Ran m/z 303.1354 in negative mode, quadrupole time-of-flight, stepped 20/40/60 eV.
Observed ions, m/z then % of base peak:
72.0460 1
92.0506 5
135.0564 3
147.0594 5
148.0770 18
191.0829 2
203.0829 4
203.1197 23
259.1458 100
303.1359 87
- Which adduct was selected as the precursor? [M-H]-
- Which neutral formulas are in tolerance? C16H20N2O4 (+1.2 ppm), C11H23F3N2O2S (-1.8 ppm), C13H24ClF3O2 (+3.2 ppm), C16H23ClF2O (+7.0 ppm); 29 CHNOPSFCl formulas within 10 ppm
- State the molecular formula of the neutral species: C16H20N2O4
- Proposed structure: CCC(=O)Nc1cccc(C(=O)N2CC(C)C(C(=O)O)C2)c1
